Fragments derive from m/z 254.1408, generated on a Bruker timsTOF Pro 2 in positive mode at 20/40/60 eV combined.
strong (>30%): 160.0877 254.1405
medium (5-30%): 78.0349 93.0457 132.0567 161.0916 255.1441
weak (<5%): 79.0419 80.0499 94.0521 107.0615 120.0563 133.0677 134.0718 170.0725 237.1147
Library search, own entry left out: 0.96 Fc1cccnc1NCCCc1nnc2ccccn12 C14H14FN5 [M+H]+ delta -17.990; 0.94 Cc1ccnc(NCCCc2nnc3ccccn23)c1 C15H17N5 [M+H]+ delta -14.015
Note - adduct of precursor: [M+H]+
Which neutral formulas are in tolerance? C14H15N5 (+3.1 ppm), C8H17F2N5O2 (-6.0 ppm), C9H21FN3O2P (-8.0 ppm), C13H19NO4 (+8.4 ppm), C10H21ClFN3O (-8.7 ppm); 11 CHNOPSFCl formulas within 10 ppm
Give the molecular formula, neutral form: C14H15N5
Precursor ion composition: C14H16N5+
Assigned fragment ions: 160.0877 C9H10N3+, 132.0567 C7H6N3+, 93.0457 C5H5N2+
Deduced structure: c1ccc(NCCCc2nnc3ccccn23)nc1
What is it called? N-(3-{[1,2,4]triazolo[4,3-a]pyridin-3-yl}propyl)pyridin-2-amine
